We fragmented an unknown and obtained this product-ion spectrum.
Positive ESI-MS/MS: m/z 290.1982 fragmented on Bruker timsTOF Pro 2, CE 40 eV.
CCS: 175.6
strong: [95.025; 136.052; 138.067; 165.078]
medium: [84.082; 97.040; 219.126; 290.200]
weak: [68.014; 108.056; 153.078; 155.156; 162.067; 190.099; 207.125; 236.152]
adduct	[M+H]+
neutral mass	289.1903
precursor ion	C15H24N5O+
formula	C15H23N5O
name	5-{4-[(cyclopropylmethyl)amino]piperidine-1-carbonyl}-2-methylpyrimidin-4-amine
smiles	Cc1ncc(C(=O)N2CCC(NCC3CC3)CC2)c(N)n1
